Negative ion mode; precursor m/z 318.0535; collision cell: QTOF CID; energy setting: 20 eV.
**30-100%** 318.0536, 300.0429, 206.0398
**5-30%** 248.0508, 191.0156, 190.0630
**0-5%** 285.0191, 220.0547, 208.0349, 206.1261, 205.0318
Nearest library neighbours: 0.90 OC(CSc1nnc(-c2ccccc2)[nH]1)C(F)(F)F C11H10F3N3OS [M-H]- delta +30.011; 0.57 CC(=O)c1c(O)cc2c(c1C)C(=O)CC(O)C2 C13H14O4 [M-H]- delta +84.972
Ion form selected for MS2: [M-H]-
exact_mass_neutral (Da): 319.0602
Anyone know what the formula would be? C12H12F3N3O2S
Which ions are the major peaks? 300.0429 C12H9F3N3OS-, 285.0191 C11H6F3N3OS-, 248.0508 C11H10N3O2S-, 206.0398 C9H8N3OS-
What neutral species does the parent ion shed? H2O (water) to 300.0429
Annotated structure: COc1ccc(-c2nnc(SCC(O)C(F)(F)F)[nH]2)cc1
